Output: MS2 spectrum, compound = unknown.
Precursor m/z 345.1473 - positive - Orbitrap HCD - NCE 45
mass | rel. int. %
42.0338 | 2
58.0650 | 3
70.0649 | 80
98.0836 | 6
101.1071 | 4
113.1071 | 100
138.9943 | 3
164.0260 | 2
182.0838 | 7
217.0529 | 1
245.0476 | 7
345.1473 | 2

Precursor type [M+H]+; M(neutral) = 345.1473 - 1.0073 = 344.1400 Da.
5 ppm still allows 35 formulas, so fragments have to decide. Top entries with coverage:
C17H21N4O2P -0.5 ppm, 100%
C16H17FN6O2 +0.9 ppm, 100%
C18H21ClN4O -1.1 ppm, 100%
C13H18F2N6O3 -2.4 ppm, 100%
Fragment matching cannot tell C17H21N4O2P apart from C18H21ClN4O; the correct formula is C18H21ClN4O (-1.1 ppm, RDBE 10).
Observed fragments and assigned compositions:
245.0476 C13H10ClN2O+, loss of C5H12N2
182.0838 C12H10N2+, loss of C6H12ClN2O
113.1071 C6H13N2+, loss of C12H9ClN2O
101.1071 C5H13N2+, loss of C13H9ClN2O
98.0836 C5H10N2+, loss of C13H12ClN2O
70.0649 C4H8N+, loss of C14H14ClN3O
58.0650 C3H8N+, loss of C15H14ClN3O
Our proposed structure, C1CN(CC(C#N)Cc2cc(-c3ccccc3Cl)on2)CCN1C, matches the formula C18H21ClN4O.
Note: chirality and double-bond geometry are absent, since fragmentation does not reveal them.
